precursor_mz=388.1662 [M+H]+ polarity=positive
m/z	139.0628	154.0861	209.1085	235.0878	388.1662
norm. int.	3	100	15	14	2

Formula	C20H22FN3O4
Smiles	O=C(NCC1CC(=O)N(c2ccc(F)cc2)C1)Nc1cccc(OC)c1OC
Instrument	Orbitrap ID-X
Collision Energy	20% (normalized)
